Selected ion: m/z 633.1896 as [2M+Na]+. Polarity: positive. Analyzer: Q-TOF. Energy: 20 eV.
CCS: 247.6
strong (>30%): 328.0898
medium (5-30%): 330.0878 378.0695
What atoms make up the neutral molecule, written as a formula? C15H16FN3OS
